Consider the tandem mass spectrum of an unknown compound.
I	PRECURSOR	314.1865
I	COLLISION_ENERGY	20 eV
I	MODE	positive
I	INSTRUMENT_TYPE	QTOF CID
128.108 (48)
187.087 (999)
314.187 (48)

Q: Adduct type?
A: [M+H]+
Q: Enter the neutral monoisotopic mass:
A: 313.1790
Q: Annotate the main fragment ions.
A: 187.087 C11H11N2O+; 128.108 C7H14NO+
Q: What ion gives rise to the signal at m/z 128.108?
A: C7H14NO+
Q: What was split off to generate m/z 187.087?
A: C7H13NO
Q: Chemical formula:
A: C18H23N3O2
Q: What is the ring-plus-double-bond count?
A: 9
Q: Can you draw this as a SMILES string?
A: COc1ccc(-c2n[nH]cc2CN2CCOC(C3CC3)C2)cc1
